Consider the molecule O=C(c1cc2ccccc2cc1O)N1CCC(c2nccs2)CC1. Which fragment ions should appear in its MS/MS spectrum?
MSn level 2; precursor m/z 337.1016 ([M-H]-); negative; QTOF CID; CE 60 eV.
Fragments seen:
strong (>30%): 143.0504
medium (5-30%): 114.0471 115.0546
weak (<5%): 141.0341 142.0419 168.0457 212.0720
CCS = 184.6
